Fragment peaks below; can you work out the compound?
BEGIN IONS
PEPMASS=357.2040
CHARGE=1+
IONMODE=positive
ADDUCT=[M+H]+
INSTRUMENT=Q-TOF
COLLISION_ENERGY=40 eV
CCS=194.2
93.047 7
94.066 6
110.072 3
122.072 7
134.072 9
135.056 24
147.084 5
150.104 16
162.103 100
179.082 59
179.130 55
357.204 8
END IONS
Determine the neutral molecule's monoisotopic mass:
356.1961
Precursor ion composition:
C18H25N6O2+
Which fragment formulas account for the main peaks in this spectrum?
179.130 C9H15N4+, 179.082 C9H11N2O2+, 162.103 C9H12N3+, 150.104 C8H12N3+, 135.056 C7H7N2O+
Which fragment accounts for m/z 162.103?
C9H12N3+
Identify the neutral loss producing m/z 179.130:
C9H10N2O2
Molecular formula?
C18H24N6O2
Ring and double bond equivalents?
10
What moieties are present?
amide; pyrazole
Structure, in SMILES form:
CC1Cc2c(C(=O)NCc3nnc(C4CC4)n3C3CC3)n[nH]c2C(C)O1
